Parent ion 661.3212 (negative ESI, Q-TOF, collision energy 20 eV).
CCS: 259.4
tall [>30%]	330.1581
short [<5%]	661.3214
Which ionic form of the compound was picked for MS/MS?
[2M-H]-
Identify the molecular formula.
C16H21N5O3
Major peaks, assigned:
330.1581 C16H20N5O3-
Double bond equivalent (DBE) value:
9
